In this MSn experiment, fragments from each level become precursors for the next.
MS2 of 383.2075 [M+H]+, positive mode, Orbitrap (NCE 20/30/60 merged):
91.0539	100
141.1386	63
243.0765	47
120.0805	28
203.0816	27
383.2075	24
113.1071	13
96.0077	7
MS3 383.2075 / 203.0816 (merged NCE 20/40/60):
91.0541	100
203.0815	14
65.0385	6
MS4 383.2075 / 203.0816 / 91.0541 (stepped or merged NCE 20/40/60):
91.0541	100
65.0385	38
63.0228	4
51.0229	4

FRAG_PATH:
C21H27N4O3+, minus C10H16N2O gives C11H11N2O2+, minus C4H4N2O2 gives C7H7+
Question: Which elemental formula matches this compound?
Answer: C21H26N4O3
Question: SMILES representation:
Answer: O=C(Cn1c(=O)ccn(Cc2ccccc2)c1=O)N1CCC(N2CCCC2)C1
